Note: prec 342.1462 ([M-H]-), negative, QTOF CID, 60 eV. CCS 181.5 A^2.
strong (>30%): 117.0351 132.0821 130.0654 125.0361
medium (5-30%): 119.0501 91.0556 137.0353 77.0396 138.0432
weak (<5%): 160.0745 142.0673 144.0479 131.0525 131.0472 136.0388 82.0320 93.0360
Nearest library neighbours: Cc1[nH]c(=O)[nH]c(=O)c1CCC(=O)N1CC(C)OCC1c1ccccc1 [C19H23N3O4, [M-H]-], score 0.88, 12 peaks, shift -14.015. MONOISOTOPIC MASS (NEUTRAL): 343.1532. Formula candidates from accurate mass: C18H21N3O4 (+0.8 ppm), C16H26NO5P (-4.0 ppm), C19H22FN3S (+4.7 ppm), C13H19F2N7O2 (-9.8 ppm); 52 CHNOPSFCl formulas within 10 ppm. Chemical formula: C18H21N3O4. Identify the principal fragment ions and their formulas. 132.0821 C9H10N-; 130.0654 C9H8N-; 117.0351 C8H5O-. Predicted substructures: amide; benzene ring; morpholine; pyrimidine. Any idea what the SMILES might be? Cc1[nH]c(=O)[nH]c(=O)c1CCC(=O)N1CCOCC1c1ccccc1. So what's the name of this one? 6-methyl-5-[3-oxo-3-(3-phenylmorpholin-4-yl)propyl]-1,2,3,4-tetrahydropyrimidine-2,4-dione.
